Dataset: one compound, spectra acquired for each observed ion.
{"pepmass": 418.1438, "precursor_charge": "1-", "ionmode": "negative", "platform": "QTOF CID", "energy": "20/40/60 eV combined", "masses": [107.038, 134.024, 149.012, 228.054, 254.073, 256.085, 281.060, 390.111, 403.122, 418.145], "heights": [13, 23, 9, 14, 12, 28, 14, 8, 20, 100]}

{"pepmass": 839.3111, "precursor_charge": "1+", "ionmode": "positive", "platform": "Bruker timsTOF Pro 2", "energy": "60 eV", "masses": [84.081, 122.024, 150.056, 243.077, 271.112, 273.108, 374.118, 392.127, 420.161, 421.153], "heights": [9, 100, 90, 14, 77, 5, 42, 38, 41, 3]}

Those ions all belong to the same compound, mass 419.1511 from 418.1438 as [M-H]-, 419.1519 from 839.3111 as [2M+H]+.
Formula: C20H25N3O5S
Fragments: from the [2M+H]+ precursor, 243.077 C13H11N2O3+, 150.056 C8H8NO2+, 122.024 C6H4NO2+, 84.081 C5H10N+
Smiles: CCOc1ncccc1C(=O)Nc1ccc(OC)c(S(=O)(=O)N2CCCCC2)c1
